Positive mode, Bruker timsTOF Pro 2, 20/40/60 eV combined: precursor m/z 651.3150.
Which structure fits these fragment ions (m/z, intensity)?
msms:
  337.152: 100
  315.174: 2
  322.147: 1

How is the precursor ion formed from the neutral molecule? [2M+Na]+. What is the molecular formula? C18H22N2O3. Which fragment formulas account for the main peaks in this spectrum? 337.152 C18H22N2NaO3+.
